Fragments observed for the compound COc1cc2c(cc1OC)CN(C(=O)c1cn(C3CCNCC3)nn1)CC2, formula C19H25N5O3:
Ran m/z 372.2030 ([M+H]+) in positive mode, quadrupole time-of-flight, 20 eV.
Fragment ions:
LARGE (30-100%): [84.0820 [C5H10N+] 192.1025 [C11H14NO2+] 194.1185 [C11H16NO2+] 289.1315 372.2047 [C19H26N5O3+]]
MEDIUM (5-30%): [82.0662 [C5H8N+] 151.0878 153.1031 261.1238]
SMALL (0-5%): [246.1142 344.1978]
